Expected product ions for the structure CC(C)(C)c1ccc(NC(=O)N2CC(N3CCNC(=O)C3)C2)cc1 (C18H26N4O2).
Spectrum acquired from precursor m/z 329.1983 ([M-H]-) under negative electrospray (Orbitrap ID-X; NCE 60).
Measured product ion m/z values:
41.998	31
56.050	4
58.030	4
125.072	100
148.113	13
154.099	26
